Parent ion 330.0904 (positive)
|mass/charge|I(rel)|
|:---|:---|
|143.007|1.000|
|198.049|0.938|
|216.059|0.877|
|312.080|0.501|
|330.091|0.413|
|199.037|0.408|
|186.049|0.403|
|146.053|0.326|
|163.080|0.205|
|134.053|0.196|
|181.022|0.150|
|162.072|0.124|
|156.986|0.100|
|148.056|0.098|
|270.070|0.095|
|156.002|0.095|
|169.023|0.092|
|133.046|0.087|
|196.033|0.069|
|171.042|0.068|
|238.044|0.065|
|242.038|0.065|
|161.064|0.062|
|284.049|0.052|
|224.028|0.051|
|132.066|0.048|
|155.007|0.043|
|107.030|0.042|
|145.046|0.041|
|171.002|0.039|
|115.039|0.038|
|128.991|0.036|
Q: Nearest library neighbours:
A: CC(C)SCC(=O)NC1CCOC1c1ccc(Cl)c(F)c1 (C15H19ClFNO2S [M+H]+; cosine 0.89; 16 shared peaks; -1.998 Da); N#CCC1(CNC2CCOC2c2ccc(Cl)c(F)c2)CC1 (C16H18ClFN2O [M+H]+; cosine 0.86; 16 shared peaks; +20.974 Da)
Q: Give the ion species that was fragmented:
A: [M+H]+
Q: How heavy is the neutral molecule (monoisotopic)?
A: 329.0830
Q: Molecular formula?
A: C15H17ClFNO4
Q: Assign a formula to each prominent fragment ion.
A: 312.080 C15H16ClFNO3+, 216.059 C10H12ClFNO+, 198.049 C10H10ClFN+, 186.049 C9H10ClFN+, 163.080 C10H10FN+, 146.053 C10H7F+, 143.007 C7H5ClF+, 134.053 C9H7F+
Q: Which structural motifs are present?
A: ester, amide, benzene ring, aryl fluoride, aryl chloride
Q: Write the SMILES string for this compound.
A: CCOC(=O)CC(=O)NC1CCOC1c1ccc(Cl)c(F)c1
Q: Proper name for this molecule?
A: rac-ethyl 2-{[(2R,3S)-2-(4-chloro-3-fluorophenyl)oxolan-3-yl]carbamoyl}acetate
Q: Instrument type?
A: Bruker timsTOF Pro 2
Q: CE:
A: stepped 20/40/60 eV
Q: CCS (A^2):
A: 177.8
